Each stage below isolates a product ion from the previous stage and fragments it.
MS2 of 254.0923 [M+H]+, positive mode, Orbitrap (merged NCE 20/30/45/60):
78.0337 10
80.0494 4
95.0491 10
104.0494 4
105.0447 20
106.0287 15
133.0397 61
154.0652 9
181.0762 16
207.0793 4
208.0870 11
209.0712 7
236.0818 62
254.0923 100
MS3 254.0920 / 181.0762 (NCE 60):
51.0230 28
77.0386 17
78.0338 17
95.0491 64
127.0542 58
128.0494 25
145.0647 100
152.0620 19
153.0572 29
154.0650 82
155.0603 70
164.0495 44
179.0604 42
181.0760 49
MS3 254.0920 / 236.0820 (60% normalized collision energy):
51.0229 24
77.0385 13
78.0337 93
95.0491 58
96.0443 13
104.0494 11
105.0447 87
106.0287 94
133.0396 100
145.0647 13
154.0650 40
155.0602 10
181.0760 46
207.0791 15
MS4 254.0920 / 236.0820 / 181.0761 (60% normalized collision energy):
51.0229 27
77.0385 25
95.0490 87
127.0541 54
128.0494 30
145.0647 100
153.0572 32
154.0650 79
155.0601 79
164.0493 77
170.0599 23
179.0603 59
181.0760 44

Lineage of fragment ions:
C14H12N3O2+, minus H2O gives C14H10N3O+, minus C2HNO gives C12H9N2+
FORMULA: C14H11N3O2
SMILES: O=C(O)c1c[nH]cc1-c1cnn(-c2ccccc2)c1
